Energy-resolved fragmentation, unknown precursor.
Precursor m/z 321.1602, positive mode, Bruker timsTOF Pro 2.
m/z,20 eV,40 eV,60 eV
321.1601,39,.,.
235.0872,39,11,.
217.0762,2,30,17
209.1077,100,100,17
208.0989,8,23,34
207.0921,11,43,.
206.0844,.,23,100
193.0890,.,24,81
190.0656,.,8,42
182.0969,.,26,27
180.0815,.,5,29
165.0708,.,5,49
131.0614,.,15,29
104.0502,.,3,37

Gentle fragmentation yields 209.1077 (C14H13N2+) as the main ion, while stronger fragmentation makes 206.0844 (C14H10N2+) the main ion.
1. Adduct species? [M+H]+
2. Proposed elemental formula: C20H20N2O2
3. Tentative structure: c12ccccc1c(NC(=O)C(O)C1CCC1)c(-c1ccccc1)[nH]2
